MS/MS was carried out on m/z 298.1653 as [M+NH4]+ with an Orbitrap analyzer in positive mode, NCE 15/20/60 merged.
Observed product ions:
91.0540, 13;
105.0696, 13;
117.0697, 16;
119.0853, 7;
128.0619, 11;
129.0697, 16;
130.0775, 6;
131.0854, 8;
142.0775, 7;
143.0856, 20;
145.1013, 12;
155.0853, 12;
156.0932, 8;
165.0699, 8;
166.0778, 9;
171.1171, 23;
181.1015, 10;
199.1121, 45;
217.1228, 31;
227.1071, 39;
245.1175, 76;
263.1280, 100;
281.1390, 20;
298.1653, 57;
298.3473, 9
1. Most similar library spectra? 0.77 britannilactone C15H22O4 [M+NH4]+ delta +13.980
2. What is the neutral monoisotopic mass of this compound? 280.1311
3. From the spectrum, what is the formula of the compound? C15H20O5
4. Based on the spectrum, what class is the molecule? Terpene lactones
5. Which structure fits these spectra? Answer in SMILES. C=C1C(=O)OC2C1C(O)CC1(C)C(O)CCC(C=O)C21
6. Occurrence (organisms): Centaurea zuccariniana
